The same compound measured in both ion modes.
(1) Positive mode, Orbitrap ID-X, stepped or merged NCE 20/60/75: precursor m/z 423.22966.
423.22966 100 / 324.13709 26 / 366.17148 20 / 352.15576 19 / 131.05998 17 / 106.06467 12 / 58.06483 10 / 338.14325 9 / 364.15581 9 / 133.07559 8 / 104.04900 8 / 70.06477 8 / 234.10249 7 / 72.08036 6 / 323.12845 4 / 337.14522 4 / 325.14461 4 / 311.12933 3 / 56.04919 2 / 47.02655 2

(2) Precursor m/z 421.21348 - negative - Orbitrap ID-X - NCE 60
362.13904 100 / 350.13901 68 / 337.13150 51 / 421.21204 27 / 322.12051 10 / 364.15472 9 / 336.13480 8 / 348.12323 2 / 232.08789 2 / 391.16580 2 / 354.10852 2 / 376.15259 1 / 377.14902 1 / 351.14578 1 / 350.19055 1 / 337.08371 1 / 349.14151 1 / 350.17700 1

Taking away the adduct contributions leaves 422.2224 from 423.22966 as [M+H]+, 422.2208 from 421.21348 as [M-H]-.
{"formula": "C26H26N6", "fragments": "from the [M-H]- precursor, 364.15472 C23H18N5-, 362.13904 C23H16N5-, 350.13901 C22H16N5-, 337.13150 C21H15N5-, 322.12051 C21H14N4-", "smiles": "c1cc2nc(-c3ccc(C)cc3)[nH]c2cc1-c1nc2ccc(N3CCN(C)CC3)cc2[nH]1"}
